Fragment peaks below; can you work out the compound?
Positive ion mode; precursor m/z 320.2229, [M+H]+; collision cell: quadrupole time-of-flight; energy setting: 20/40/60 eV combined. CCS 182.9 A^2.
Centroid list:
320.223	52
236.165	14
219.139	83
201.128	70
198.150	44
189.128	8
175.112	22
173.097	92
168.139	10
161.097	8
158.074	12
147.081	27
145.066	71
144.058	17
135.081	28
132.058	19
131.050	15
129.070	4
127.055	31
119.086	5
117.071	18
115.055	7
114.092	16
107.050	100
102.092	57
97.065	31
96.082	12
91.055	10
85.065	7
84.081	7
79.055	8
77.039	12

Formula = C19H29NO3
Smiles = CCOc1ccc(C2(CNC(=O)CC(C)C)CCOCC2)cc1
